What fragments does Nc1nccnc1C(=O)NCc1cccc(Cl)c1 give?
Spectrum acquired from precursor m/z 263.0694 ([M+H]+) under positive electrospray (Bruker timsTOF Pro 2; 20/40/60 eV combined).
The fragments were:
89.039 118
94.041 106
96.056 31
99.000 74
122.035 27
125.016 999
246.043 61
263.070 328
Ion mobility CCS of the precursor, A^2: 166.8
